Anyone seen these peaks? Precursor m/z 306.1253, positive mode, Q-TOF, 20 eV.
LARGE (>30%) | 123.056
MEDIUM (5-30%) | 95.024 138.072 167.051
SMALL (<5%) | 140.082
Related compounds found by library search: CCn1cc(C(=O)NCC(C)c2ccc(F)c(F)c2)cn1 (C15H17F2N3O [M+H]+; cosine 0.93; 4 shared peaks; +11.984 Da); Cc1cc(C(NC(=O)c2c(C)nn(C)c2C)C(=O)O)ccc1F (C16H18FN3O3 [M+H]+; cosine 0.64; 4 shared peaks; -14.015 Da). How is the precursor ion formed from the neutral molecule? [M+H]+. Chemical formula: C15H16FN3O3. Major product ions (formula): 167.051 C9H8FO2+; 138.072 C8H9FN+; 123.056 C6H7N2O+; 95.024 C4H3N2O+. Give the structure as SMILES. CCn1cc(C(=O)NC(C(=O)O)c2ccc(F)c(C)c2)cn1.
